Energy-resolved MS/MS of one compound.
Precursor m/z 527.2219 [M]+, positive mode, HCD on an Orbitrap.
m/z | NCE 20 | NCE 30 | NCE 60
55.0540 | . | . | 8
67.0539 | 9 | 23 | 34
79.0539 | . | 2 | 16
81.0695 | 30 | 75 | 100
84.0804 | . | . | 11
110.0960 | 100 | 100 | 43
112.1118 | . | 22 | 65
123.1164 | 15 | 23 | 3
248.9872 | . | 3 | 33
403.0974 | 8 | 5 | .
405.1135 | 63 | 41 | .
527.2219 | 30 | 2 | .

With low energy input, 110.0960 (C7H12N+) is the prominent product ion; with high energy input, 81.0695 (C6H9+) is.
Q: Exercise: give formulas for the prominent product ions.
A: 405.1135 C21H23Cl2N2O2+, 248.9872 C13H7Cl2O+, 123.1164 C9H15+, 112.1118 C7H14N+, 110.0960 C7H12N+, 84.0804 C5H10N+, 81.0695 C6H9+, 79.0539 C6H7+
Q: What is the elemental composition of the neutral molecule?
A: C30H37Cl2N2O2+
Q: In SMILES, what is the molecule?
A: CC[N+]1(CC2=CCCCCCC2)CCC(NC(=O)C2c3cc(Cl)ccc3Oc3ccc(Cl)cc32)CC1
